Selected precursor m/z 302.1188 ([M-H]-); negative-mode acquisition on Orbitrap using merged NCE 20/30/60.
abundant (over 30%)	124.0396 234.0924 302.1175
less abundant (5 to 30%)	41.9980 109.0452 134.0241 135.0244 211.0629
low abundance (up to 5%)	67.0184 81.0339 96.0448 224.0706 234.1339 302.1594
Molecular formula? C17H18FNO3
Functional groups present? amide, alcohol, benzene ring, furan, aryl fluoride
2D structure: O=C(Cc1ccc(F)cc1)NCC(O)(c1ccco1)C1CC1
